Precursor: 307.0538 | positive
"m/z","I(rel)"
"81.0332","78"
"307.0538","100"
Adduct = [M+H]+
Neutral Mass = 306.0463
Formula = C17H10N2O2S
Smiles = O=c1cc2sc3ccccc3c(=O)n2nc1-c1ccccc1
Name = 2-phenyl-3H,10H-pyridazino[6,1-b][1,3]benzothiazine-3,10-dione
Instrument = Orbitrap ID-X
Collision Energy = NCE 20/30/60 merged
